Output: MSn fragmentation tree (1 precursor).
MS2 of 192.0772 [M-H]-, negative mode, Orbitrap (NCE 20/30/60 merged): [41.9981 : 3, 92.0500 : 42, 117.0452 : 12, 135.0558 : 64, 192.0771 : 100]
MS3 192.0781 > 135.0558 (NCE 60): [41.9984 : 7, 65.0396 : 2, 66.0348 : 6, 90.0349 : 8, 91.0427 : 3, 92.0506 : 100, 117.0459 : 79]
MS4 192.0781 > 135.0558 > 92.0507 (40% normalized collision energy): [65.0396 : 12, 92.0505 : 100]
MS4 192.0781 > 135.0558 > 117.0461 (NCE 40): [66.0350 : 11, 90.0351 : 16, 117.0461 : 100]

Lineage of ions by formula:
C9H10N3O2- -(C2H3NO)-> C7H7N2O- -(CHNO)-> C6H6N-
C9H10N3O2- -(C2H3NO)-> C7H7N2O- -(H2O)-> C7H5N2-
Formula	C9H11N3O2
Smiles	NCC(=O)Nc1ccc(C(N)=O)cc1
Name	4-(2-aminoacetamido)benzamide
